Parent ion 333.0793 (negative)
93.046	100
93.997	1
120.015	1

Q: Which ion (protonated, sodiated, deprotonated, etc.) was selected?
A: [M+Cl]-
Q: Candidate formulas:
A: C12H18N4O3S (-0.2 ppm), C12H15F5N2O (-1.9 ppm), C10H17F3N4OS (+8.0 ppm), C12H18F4N2S (-9.3 ppm); 37 CHNOPSFCl formulas within 10 ppm
Q: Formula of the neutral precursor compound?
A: C12H18N4O3S
Q: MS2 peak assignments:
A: 93.046 C5H5N2-
Q: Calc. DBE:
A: 6
Q: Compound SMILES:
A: CS(=O)(=O)N1CCC(NC(=O)Nc2ccncc2)CC1
Q: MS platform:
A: Bruker timsTOF Pro 2
Q: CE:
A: 40 eV
Q: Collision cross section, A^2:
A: 244.9
